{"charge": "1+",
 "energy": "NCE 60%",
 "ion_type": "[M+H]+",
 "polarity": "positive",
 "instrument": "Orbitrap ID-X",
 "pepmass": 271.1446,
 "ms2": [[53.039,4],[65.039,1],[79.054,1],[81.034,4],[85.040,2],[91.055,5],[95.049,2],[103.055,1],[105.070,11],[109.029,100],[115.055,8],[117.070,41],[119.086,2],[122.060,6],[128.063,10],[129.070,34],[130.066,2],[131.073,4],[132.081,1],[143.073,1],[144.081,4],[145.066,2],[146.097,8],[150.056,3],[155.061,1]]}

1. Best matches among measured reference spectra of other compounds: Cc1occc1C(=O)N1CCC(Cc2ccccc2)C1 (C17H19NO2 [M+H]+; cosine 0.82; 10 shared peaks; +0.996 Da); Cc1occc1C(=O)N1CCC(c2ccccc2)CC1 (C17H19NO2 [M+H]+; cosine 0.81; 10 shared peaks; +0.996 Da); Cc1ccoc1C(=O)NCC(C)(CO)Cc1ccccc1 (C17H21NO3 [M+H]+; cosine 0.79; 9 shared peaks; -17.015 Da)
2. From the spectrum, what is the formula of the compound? C16H18N2O2
3. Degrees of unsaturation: 9
